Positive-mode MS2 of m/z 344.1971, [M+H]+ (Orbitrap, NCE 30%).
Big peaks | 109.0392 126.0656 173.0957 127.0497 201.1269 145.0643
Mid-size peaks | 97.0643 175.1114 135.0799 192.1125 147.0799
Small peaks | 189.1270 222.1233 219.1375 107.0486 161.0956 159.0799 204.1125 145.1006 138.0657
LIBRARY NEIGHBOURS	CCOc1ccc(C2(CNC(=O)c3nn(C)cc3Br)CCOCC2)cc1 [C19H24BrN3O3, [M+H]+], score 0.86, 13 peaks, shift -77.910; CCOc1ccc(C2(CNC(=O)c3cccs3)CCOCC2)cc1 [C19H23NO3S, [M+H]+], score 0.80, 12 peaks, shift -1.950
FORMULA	C19H25N3O3
FRAGMENTS	201.1269 C14H17O+; 175.1114 C12H15O+; 173.0957 C12H13O+; 145.0643 C10H9O+; 135.0799 C9H11O+; 126.0656 C5H8N3O+; 109.0392 C5H5N2O+; 97.0643 C6H9O+
SMILES	CCOc1ccc(C2(CNC(=O)c3ccn(C)n3)CCOCC2)cc1
